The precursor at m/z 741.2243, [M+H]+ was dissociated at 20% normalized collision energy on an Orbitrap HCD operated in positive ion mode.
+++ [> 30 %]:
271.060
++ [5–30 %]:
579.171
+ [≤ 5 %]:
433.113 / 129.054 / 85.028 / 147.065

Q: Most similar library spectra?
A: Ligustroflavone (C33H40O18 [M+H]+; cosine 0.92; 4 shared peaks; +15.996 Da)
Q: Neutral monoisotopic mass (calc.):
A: 740.2164
Q: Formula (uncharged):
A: C33H40O19
Q: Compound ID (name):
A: Apigenin-7-O-(2G-rhamnosyl)gentiobioside
Q: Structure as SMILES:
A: CC1OC(OC2C(Oc3cc(O)c4c(=O)cc(-c5ccc(O)cc5)oc4c3)OC(COC3OC(CO)C(O)C(O)C3O)C(O)C2O)C(O)C(O)C1O
